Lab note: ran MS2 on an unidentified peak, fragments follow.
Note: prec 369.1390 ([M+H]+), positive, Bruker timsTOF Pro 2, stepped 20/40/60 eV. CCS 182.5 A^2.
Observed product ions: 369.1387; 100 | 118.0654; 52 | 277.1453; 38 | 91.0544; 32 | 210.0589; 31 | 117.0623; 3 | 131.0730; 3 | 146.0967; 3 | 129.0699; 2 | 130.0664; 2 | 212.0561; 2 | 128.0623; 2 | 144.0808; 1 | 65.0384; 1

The [M+H]+ assignment implies a neutral mass of 369.1390 - 1.0073 = 368.1317 Da.
102 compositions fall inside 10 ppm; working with C19H20N4O2S (+2.8 ppm; RDBE 12).
Annotated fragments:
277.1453 C17H17N4+, loss of C2H4O2S
210.0589 C10H12NO2S+, loss of C9H9N3
146.0967 C10H12N+, loss of C9H9N3O2S
131.0730 C9H9N+, loss of C10H12N3O2S
118.0654 C8H8N+, loss of C11H13N3O2S
91.0544 C7H7+, loss of C12H14N4O2S; benzyl/tropylium
These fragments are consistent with 2-(3-{[(6-methylquinazolin-4-yl)amino]methyl}phenyl)-1lambda6,2-thiazolidine-1,1-dione, C19H20N4O2S (Cc1ccc2ncnc(NCc3cccc(N4CCCS4(=O)=O)c3)c2c1).
